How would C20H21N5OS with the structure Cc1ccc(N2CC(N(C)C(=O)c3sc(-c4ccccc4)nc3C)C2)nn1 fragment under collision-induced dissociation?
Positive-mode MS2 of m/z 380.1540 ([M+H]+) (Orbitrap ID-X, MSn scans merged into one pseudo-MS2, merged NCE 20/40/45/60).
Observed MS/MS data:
148.087 100 C8H10N3+
380.154 62 C20H22N5OS+
70.995 24
202.032 23 C11H8NOS+
174.037 18 C10H8NS+
44.979 11
89.038 9
66.034 8 C4H4N+
